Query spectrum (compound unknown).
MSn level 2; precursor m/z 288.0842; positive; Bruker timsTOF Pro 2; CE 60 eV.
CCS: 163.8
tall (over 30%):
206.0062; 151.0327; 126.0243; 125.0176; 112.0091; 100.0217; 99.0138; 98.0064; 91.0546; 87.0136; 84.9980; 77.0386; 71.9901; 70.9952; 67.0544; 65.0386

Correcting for [M+H]+, the parent compound comes out at 288.0842 - 1.0073 = 287.0769 Da.
Candidates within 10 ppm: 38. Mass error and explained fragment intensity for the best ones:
C9H11F2N7S +1.6 ppm, 100%
C6H12F3N7OS -2.4 ppm, 100%
C11H17N3O2S2 +2.5 ppm, 100%
C9H19FNO4PS +4.5 ppm, 87%
C8H15F2N3O4S +6.2 ppm, 83%
Equal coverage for C11H17N3O2S2 and C9H11F2N7S in the MS/MS; the formula we report is C11H17N3O2S2 (+2.5 ppm, RDBE 5).
Fragment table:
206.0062 C5H8N3O2S2+, loss of C6H10
126.0243 C5H6N2S+, loss of C6H12NO2S
125.0176 C5H5N2S+, loss of C6H13NO2S
112.0091 C4H4N2S+, loss of C7H14NO2S
98.0064 C4H4NS+, loss of C7H14N2O2S
77.0386 C6H5+, loss of C5H13N3O2S2
67.0544 C5H7+, loss of C6H11N3O2S2
Fragmentation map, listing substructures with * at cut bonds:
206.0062 *CN(*)c1nc(C)c(S(N)(=O)=O)s1
98.0064 *c1nc(C)c(*)s1
67.0544 *CCC(*)C=C
We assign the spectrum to 2-(2-ethenylpiperidin-1-yl)-4-methyl-1,3-thiazole-5-sulfonamide, formula C11H17N3O2S2, SMILES C=CC1CCCCN1c1nc(C)c(S(N)(=O)=O)s1.
